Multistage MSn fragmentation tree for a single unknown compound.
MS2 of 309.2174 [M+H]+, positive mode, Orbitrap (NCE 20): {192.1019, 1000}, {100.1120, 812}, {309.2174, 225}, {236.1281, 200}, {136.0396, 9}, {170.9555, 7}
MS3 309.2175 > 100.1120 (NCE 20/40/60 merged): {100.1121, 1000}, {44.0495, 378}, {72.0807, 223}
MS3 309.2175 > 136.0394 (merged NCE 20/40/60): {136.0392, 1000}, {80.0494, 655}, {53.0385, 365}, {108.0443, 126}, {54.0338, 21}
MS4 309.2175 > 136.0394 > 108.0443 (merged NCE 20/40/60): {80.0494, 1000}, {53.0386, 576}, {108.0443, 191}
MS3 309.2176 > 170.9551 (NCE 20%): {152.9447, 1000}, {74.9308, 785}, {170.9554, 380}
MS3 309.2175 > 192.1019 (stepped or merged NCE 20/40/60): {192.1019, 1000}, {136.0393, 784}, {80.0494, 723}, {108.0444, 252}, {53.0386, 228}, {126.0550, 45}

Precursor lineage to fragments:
C17H29N2O3+ -(C11H15NO3)-> C6H14N+
C17H29N2O3+ -(C10H23NO)-> C7H6NO2+ -(CO)-> C6H6NO+
C17H29N2O3+ -(C6H15NO)-> C11H14NO2+
formula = C17H28N2O3
smiles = CCCCOc1cc(C(=O)OCCN(CC)CC)ccc1N
name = Oxybuprocaine
